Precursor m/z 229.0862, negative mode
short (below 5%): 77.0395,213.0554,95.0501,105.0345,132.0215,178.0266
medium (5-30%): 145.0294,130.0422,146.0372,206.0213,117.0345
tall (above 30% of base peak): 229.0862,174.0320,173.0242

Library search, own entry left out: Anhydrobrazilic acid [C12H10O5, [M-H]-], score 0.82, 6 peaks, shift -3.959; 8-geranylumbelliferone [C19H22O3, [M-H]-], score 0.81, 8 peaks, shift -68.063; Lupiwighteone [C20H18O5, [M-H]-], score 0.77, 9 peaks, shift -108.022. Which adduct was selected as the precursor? [M-H]-. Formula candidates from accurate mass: C9H14F4O2 (+2.1 ppm), C7H11FN6O2 (+3.1 ppm), C14H14O3 (-3.6 ppm), C6H16ClFN4O2 (-4.8 ppm); 8 CHNOPSFCl formulas within 5 ppm. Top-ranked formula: C14H14O3. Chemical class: Phenylpropanoids and polyketides > Coumarins and derivatives > Hydroxycoumarins. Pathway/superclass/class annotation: Shikimates and Phenylpropanoids > Coumarins > Simple coumarins. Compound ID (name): Demethylsuberosin. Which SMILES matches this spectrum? CC(C)=CCc1cc2ccc(=O)oc2cc1O. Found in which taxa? Angelica gigas, Brosimum rubescens, Citrus sulcata, Citrus medica and others. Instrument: Orbitrap ID-X, MSn scans merged into one pseudo-MS2. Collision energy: NCE 20/40/45/60 merged.
